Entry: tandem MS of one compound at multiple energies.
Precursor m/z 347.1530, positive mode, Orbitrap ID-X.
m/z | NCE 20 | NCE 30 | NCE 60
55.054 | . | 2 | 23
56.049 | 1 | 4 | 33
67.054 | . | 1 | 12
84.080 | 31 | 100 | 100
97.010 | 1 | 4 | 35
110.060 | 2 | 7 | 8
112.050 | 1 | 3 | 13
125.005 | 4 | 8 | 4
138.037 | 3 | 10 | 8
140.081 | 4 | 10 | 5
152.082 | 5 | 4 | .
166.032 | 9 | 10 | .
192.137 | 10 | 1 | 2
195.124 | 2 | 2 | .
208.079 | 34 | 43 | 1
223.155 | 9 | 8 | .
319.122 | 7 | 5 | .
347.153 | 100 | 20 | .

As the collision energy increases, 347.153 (C17H23N4O2S+) gives way to 84.080 (C5H10N+) as the dominant ion.
Q: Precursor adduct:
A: [M+H]+
Q: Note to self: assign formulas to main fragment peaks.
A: 208.079 C11H14NOS+, 112.050 C4H6N3O+, 97.010 C5H5S+, 84.080 C5H10N+, 67.054 C5H7+, 56.049 C3H6N+, 55.054 C4H7+
Q: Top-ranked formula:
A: C17H22N4O2S
Q: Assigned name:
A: 1-{4-[(3-ETHOXYPYRAZIN-2-YL)AMINO]PIPERIDIN-1-YL}-2-(THIOPHEN-2-YL)ETHAN-1-ONE
Q: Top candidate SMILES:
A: CCOc1nccnc1NC1CCN(C(=O)Cc2cccs2)CC1
